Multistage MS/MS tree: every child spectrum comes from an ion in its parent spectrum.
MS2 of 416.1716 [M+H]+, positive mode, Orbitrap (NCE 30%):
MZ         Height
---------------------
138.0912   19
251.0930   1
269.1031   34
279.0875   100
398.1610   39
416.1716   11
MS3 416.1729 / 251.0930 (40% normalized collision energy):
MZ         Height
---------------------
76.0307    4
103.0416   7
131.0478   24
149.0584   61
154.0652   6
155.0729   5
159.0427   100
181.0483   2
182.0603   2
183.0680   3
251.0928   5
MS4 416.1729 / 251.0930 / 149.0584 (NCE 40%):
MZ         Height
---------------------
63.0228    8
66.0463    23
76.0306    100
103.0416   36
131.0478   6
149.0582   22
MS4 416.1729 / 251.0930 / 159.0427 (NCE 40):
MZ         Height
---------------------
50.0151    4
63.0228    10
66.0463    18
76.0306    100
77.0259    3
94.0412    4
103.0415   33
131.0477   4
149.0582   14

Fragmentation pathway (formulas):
C23H22N5O3+, minus C9H11NO2 gives C14H11N4O+, minus C6H6N gives C8H5N3O+
{"formula": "C23H21N5O3", "smiles": "CCOc1ccc(NC(=O)Cc2nnc3ccc(C(=O)Nc4ccccc4)cn23)cc1", "name": "3-{[(4-ETHOXYPHENYL)CARBAMOYL]METHYL}-N-PHENYL-[1,2,4]TRIAZOLO[4,3-A]PYRIDINE-6-CARBOXAMIDE"}
